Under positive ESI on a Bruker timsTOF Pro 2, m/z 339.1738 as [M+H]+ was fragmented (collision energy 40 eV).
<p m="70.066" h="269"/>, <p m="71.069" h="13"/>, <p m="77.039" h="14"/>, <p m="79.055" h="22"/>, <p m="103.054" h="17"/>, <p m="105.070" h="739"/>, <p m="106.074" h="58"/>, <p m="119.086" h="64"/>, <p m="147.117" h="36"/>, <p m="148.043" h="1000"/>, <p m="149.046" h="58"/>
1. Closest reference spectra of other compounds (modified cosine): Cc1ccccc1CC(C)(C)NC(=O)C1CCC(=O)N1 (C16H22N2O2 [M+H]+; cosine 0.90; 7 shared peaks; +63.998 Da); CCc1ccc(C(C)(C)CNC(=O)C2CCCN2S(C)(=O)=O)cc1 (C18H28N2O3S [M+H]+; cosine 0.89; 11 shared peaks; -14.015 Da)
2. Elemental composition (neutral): C17H26N2O3S
3. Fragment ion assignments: 148.043 C5H10NO2S+; 147.117 C11H15+; 119.086 C9H11+; 70.066 C4H8N+
4. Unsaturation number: 6
5. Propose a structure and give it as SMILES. Cc1ccc(C(C)(C)CNC(=O)C2CCCN2S(C)(=O)=O)cc1
